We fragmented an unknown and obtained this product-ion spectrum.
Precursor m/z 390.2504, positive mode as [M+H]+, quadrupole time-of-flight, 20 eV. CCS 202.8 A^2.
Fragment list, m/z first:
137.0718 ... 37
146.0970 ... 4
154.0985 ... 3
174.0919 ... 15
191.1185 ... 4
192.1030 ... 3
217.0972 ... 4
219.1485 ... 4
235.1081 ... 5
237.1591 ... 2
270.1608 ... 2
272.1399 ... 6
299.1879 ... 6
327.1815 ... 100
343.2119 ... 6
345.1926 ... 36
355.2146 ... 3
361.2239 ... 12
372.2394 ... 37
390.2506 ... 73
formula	C20H31N5O3
smiles	CCn1cc(C(=O)NCC23CC(C(=O)N(C)C)(C2)C2(CCNCC2)O3)c(C)n1
